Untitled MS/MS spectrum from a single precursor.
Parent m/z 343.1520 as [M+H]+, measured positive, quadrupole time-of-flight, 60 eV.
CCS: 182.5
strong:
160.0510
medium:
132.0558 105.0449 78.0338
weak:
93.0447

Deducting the [M+H]+ adduct from the precursor gives 343.1520 - 1.0073 = 342.1447 Da.
Of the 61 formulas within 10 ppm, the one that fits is C16H18N6O3 (+2.0 ppm, RDBE 11).
Here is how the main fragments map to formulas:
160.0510 C8H6N3O+, loss of C8H13N3O2
132.0558 C7H6N3+, loss of C9H13N3O3
105.0449 C6H5N2+, loss of C10H14N4O3
93.0447 C5H5N2+, loss of C11H14N4O3
78.0338 C5H4N+, loss of C11H15N5O3
Match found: C16H18N6O3 / Cc1ccn2ncc(C(=O)N3CC(C)OC(c4nc(C)no4)C3)c2n1
